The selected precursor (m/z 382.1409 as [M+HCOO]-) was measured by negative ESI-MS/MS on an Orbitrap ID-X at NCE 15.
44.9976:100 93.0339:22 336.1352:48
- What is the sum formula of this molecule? C19H19N3O3
- Parent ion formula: C20H20N3O5-
- Losses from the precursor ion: CH2O2 (formic acid from the adduct) to 336.1352
- Structural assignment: Cc1noc(C)c1CC(=O)NCc1cccnc1Oc1ccccc1
- Compound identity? 2-(3,5-DIMETHYL-1,2-OXAZOL-4-YL)-N-[(2-PHENOXYPYRIDIN-3-YL)METHYL]ACETAMIDE
